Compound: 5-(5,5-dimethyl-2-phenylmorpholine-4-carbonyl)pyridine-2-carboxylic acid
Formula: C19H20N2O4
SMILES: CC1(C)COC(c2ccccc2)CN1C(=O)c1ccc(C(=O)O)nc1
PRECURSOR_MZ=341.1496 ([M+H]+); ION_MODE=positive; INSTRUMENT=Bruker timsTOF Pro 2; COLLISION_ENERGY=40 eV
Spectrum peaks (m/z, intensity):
84.0816   6.8 <C5H10N+>; 128.0503   42.5 <C9H6N+>; 130.0662   3.4 <C9H8N+>; 135.0570   2.2 <C7H7N2O+>; 146.0607   100.0 <C9H8NO+>; 189.1010   3.1; 195.0921   2.7 <C13H11N2+>; 223.0877   2.3 <C14H11N2O+>; 295.1472   2.7 <C18H19N2O2+>
Ion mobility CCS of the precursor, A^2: 176.4
